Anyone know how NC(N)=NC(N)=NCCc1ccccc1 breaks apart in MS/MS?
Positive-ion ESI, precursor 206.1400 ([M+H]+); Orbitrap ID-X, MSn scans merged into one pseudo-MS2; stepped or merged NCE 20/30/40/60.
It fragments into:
+++ [> 30 %]	60.0553 105.0697 206.1401
++ [5–30 %]	43.0289 51.0229 77.0384 79.0540 95.0490 103.0540 147.0915 164.1182 189.1133
